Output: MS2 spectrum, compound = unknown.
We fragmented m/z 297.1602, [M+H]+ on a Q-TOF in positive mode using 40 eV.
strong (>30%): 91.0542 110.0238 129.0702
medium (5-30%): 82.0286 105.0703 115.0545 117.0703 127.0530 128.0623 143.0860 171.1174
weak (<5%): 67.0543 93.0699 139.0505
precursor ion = C18H21N2O2+
fragments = 129.0702 C10H9+; 110.0238 C5H4NO2+; 91.0542 C7H7+
formula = C18H20N2O2
rdbe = 10
smiles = O=C(Cc1ccon1)N1CC2CCCCC21c1ccccc1
